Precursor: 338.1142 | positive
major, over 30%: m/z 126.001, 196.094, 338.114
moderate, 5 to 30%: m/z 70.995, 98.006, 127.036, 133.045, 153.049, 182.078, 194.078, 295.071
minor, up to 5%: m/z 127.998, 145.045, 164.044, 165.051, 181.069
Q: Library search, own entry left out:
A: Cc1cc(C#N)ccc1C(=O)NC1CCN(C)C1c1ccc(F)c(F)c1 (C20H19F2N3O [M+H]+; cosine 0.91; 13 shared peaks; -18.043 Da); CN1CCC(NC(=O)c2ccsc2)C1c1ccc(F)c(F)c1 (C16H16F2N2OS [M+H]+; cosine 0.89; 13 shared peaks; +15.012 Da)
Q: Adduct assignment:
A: [M+H]+
Q: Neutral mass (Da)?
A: 337.1060
Q: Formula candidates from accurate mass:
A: C16H17F2N3OS (+2.6 ppm), C12H17F2N3O6 (-4.8 ppm), C11H20N3O7P (+9.0 ppm), C9H22F2N3O4PS (+9.7 ppm), C10H22F2NO7P (-9.7 ppm); 70 CHNOPSFCl formulas within 10 ppm
Q: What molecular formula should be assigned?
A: C16H17F2N3OS
Q: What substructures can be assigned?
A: amide; tertiary amine; benzene ring; pyrrolidine; thiazole; aryl fluoride
Q: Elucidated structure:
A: c1nc(C)c(C(=O)NC2CCN(C)C2c2ccc(F)c(F)c2)s1
Q: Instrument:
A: Bruker timsTOF Pro 2
Q: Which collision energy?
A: 20/40/60 eV combined
Q: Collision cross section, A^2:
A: 180.5
